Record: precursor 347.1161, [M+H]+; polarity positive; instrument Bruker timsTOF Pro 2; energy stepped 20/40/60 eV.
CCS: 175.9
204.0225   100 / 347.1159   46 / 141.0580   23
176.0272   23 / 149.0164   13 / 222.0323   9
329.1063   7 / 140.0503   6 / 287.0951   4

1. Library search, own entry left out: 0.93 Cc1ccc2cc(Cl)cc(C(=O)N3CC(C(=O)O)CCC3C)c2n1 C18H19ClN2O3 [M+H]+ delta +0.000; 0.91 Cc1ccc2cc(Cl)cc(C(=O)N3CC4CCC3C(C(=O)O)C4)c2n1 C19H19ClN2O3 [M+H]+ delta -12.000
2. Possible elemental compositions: C18H19ClN2O3 (+1.2 ppm), C16H18N4O3S (-3.3 ppm), C10H16FN8O3P (+6.1 ppm); 90 CHNOPSFCl formulas within 10 ppm
3. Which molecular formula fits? C18H19ClN2O3
4. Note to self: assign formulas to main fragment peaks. 329.1063 C18H18ClN2O2+, 204.0225 C11H7ClNO+, 176.0272 C10H7ClN+, 141.0580 C10H7N+, 140.0503 C10H6N+
5. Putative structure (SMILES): Cc1ccc2cc(Cl)cc(C(=O)N3CCCCC3CC(=O)O)c2n1
6. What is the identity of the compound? 2-[1-(6-chloro-2-methylquinoline-8-carbonyl)piperidin-2-yl]acetic acid
